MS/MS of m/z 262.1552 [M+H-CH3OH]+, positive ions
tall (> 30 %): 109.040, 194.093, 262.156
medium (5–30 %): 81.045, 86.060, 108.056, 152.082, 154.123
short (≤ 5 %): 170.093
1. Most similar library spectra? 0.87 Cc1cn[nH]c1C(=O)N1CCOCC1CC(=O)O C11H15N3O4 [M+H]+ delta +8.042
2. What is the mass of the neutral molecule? 293.1739
3. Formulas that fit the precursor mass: C15H23N3O3 (+0.7 ppm), C13H25F2N3S (+1.4 ppm), C9H24N7O2P (+4.2 ppm), C8H20FN9O2 (+5.9 ppm), C13H20FN7 (-7.8 ppm); 14 CHNOPSFCl formulas within 10 ppm
4. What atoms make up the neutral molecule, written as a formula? C15H23N3O3
5. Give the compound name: 3-(2-methoxycyclopentyl)-4-(2-methyl-1H-imidazole-4-carbonyl)morpholine
6. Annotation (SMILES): c1(C)nc(C(=O)N2CCOCC2C2CCCC2OC)c[nH]1
7. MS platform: Bruker timsTOF Pro 2
8. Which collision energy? stepped 20/40/60 eV
9. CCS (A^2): 158.2
